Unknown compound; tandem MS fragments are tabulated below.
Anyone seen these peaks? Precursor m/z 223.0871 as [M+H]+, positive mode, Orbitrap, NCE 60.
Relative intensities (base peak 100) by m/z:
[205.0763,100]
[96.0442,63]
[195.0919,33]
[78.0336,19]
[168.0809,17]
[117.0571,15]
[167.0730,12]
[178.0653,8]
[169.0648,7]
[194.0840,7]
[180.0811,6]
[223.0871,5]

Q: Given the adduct [M+H]+, what is the neutral mass? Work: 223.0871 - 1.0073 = 222.0798 Da.
The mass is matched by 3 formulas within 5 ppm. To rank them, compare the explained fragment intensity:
C14H10N2O +2.3 ppm, 100%
C11H11FN2O2 -2.8 ppm, 34%
C6H12ClFN6 +1.0 ppm, 8%
Most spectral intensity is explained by C14H10N2O; it sits at +2.3 ppm with RDBE 11.
Going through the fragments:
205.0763 C14H9N2+, loss of water (H2O)
195.0919 C13H11N2+, loss of carbon monoxide (CO)
194.0840 C13H10N2+, loss of CHO
180.0811 C13H10N+, loss of isocyanic acid (CHNO)
178.0653 C13H8N+, loss of formamide (or NH3 + CO) (CH3NO)
117.0571 C8H7N+, loss of C6H4NO
78.0336 C5H4N+, loss of C9H7NO
Substructures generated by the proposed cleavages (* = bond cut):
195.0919 *Nc1ccccc1C(*)=Cc1ccccn1
194.0840 *Nc1ccccc1C(*)=Cc1ccccn1
180.0811 *C(=Cc1ccccn1)c1ccccc1*
178.0653 *C(=Cc1ccccn1)c1ccccc1*
What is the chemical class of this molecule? Indoles and derivatives / Indolines
The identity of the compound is C(=C1C(=O)Nc2ccccc21)c1ccccn1, formula C14H10N2O.
